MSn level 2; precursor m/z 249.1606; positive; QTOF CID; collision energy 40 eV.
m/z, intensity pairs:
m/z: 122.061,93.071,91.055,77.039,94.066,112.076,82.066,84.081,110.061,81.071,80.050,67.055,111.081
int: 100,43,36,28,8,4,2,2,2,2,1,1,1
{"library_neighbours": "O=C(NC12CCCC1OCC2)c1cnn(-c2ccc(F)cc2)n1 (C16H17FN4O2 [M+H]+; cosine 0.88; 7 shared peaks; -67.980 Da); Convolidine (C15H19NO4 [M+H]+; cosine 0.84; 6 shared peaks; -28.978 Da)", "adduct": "[M+H]+", "formula": "C14H20N2O2", "smiles": "Cc1ccc(C(=O)N2C3CCC2CC(O)C3)n1C", "name": "8-(1,5-dimethyl-1H-pyrrole-2-carbonyl)-8-azabicyclo[3.2.1]octan-3-ol"}
